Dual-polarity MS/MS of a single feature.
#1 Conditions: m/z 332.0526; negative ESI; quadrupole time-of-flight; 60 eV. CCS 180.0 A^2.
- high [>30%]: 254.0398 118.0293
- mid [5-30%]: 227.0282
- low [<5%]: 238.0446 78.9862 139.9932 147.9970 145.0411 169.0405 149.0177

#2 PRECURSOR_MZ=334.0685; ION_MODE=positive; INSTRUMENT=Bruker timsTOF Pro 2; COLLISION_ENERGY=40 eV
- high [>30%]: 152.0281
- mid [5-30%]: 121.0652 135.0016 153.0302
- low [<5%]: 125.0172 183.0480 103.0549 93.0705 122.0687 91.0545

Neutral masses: 333.0599 from 332.0526 as [M-H]-; 333.0612 from 334.0685 as [M+H]+.
- Provide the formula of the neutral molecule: C15H15N3O2S2
- Assign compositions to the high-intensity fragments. from the [M+H]+ precursor, 152.0281 C6H6N3S+, 135.0016 C6H3N2S+
- What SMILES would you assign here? CC(Nc1ncnc2ccsc12)c1ccc(S(C)(=O)=O)cc1
